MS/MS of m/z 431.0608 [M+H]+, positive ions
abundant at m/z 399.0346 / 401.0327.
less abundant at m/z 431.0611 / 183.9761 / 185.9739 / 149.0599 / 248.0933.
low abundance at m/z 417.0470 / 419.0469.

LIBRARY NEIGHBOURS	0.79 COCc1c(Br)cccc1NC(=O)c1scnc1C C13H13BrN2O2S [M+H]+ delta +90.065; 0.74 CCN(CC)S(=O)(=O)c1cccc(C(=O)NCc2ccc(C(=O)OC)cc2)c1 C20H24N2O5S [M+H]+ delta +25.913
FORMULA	C20H19BrN2O4
NEUTRAL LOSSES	CH4O (methanol) to 399.0346
GROUPS	ester; amide; lactam; methoxy; benzene ring; aryl bromide
SMILES	COC(=O)c1ccc(CNC(=O)C2CC(=O)N(c3ccc(Br)cc3)C2)cc1
INSTRUMENT	Bruker timsTOF Pro 2
COLLISION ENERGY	20 eV
CCS	189.9
